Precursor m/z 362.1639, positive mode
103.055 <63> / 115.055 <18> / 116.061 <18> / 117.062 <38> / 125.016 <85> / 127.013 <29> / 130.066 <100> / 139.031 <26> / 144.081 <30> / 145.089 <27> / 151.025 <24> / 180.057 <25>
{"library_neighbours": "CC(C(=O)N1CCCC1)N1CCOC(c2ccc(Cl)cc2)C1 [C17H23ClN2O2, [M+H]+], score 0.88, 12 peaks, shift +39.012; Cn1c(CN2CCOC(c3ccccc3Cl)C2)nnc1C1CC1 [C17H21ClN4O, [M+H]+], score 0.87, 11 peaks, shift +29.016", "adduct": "[M+H]+", "neutral_mass": "361.1557", "formula": "C19H24ClN3O2", "rdbe": "9", "smiles": "Clc1ccc(C2CN(Cc3noc(C4CCCCC4)n3)CCO2)cc1", "instrument": "Bruker timsTOF Pro 2", "collision_energy": "60 eV", "ccs": "197.0"}
